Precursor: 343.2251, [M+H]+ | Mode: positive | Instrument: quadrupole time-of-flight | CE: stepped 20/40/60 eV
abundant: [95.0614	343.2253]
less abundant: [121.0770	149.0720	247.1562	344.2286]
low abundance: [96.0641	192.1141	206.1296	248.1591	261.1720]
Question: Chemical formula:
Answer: C18H26N6O
Question: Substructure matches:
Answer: amide, tertiary amine, aniline nitrogen, pyridine, pyrazole
Question: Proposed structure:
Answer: CN(C)c1ccc(C(=O)N2CCCN(Cc3cnn(C)c3)CC2)nc1
